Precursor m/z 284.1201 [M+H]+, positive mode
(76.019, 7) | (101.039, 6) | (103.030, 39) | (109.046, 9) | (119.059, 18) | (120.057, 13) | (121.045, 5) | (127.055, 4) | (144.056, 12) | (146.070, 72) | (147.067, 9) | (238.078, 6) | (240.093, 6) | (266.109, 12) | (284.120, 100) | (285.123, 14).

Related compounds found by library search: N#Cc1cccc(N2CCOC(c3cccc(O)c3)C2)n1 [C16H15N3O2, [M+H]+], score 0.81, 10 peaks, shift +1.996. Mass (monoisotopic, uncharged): 283.1121. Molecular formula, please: C16H14FN3O. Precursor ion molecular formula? C16H15FN3O+. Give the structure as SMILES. N#Cc1ccc(N2CCOC(c3ccc(F)cc3)C2)nc1. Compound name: 6-[2-(4-fluorophenyl)morpholin-4-yl]pyridine-3-carbonitrile. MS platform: Bruker timsTOF Pro 2. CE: 20/40/60 eV combined. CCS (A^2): 170.5.
